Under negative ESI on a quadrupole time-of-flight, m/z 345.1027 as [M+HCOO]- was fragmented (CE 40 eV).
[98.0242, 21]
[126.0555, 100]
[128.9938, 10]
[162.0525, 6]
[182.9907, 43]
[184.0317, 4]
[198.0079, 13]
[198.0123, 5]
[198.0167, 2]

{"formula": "C14H18ClFN2O2", "precursor_ion": "C15H19ClFN2O4-", "smiles": "C1CCC1(CO)NC(=O)NC(C)c1ccc(F)cc1Cl", "name": "1-[(1R)-1-(2-chloro-4-fluorophenyl)ethyl]-3-[1-(hydroxymethyl)cyclobutyl]urea"}
